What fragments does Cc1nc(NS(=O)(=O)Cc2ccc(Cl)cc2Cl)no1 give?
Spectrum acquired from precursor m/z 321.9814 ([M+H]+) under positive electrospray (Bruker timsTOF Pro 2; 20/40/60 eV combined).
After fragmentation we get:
258.0211 5
186.9838 2
173.9876 17
158.9769 100
124.0079 5
123.0004 8
112.0511 8
89.0392 3
